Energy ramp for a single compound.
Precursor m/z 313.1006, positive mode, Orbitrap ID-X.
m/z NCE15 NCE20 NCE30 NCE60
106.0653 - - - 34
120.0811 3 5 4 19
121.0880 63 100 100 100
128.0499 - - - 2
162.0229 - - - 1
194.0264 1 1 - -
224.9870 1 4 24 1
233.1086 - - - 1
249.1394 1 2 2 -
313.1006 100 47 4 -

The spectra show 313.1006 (C17H17N2O2S+) as the strongest signal at low energy, with 121.0880 (C8H11N+) taking its place at high energy.
Question: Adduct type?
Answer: [M+H]+
Question: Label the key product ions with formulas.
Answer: 121.0880 C8H11N+, 120.0811 C8H10N+, 106.0653 C7H8N+
Question: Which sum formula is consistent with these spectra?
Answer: C17H16N2O2S
Question: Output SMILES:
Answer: Cc1ccc(NS(=O)(=O)c2cccc3cccnc23)c(C)c1
Question: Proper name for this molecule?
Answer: N-(2,4-dimethylphenyl)-8-quinolinesulfonamide
